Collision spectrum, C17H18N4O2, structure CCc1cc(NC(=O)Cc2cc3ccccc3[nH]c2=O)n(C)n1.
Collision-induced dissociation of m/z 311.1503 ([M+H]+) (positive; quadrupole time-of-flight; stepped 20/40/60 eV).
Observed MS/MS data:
98.072|0.05, 103.055|0.06, 111.080|0.04, 115.055|0.05, 126.103|0.71, 128.050|0.04,
130.066|0.44, 158.061|1.00, 186.056|0.38, 311.151|0.25
